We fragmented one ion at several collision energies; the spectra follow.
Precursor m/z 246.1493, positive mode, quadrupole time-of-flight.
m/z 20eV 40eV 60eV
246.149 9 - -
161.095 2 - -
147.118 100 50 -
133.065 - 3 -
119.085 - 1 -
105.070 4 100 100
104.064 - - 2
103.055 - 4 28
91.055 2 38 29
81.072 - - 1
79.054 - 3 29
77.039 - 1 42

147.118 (C11H15+) dominates at low energy and 105.070 (C8H9+) at high energy.
Adduct: [M+H-NH3]+
Fragments: 147.118 C11H15+, 105.070 C8H9+, 103.055 C8H7+, 91.055 C7H7+, 79.054 C6H7+, 77.039 C6H5+
Formula: C15H22N2O2
Smiles: CC(C)Cc1ccc(CC(=O)N(C)CC(N)=O)cc1
